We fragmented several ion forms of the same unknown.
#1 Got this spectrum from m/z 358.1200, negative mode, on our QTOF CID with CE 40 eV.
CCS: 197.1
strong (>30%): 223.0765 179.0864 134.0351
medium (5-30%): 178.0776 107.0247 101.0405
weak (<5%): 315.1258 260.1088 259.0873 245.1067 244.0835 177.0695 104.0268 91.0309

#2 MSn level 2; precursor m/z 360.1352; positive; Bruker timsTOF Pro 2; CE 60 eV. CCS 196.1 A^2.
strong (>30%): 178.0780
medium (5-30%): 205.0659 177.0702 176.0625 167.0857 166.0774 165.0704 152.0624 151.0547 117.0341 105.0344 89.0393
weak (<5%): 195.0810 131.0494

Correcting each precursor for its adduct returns 359.1273 from 358.1200 as [M-H]-; 359.1279 from 360.1352 as [M+H]+.
{"formula": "C21H17N3O3", "fragments": "from the [M-H]- precursor, 223.0765 C15H11O2-, 179.0864 C14H11-, 178.0776 C14H10-, 134.0351 C6H4N3O-, 101.0405 C8H5-", "smiles": "O1C(=O)c2ccc(C(=O)NCc3ncccn3)cc2CC1c1ccccc1", "name": "1-oxo-3-phenyl-N-[(pyrimidin-2-yl)methyl]-3,4-dihydro-1H-2-benzopyran-6-carboxamide"}
